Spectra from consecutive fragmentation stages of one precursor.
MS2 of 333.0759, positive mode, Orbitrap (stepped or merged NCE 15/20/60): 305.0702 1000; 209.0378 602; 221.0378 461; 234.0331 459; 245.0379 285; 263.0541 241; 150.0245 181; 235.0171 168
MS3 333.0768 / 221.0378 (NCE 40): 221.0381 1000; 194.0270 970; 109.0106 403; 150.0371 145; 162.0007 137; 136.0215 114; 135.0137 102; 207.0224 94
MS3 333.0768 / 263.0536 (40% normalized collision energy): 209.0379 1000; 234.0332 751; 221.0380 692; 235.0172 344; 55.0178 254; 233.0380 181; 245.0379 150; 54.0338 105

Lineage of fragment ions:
C13H13N6O3S+, minus C3H4N4O gives C10H9N2O2S+
1. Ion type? [M+H]+
2. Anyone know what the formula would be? C13H12N6O3S
3. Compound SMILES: COC(=O)c1ccc2nc(NC(=O)CCn3cnnn3)sc2c1
